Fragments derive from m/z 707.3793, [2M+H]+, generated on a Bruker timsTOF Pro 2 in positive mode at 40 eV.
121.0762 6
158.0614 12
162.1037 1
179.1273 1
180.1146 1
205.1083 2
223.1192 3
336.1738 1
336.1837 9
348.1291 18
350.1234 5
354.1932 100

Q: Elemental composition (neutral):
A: C19H23N5O2
Q: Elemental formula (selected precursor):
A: C38H47N10O4+
Q: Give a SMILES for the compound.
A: Cn1cnnc1C1CC(O)C(CNC(=O)c2cc3ccccc3n2C)C1
